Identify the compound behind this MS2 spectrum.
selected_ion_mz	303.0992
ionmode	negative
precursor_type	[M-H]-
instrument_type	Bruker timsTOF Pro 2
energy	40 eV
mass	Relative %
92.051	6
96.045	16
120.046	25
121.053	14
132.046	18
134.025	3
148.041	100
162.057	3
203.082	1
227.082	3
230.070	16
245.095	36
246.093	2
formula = C15H16N2O5
smiles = Cc1nc(C)c(C(=O)Nc2ccc(OCC(=O)O)cc2C)o1
name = 2-[4-(2,4-dimethyl-1,3-oxazole-5-amido)-3-methylphenoxy]acetic acid
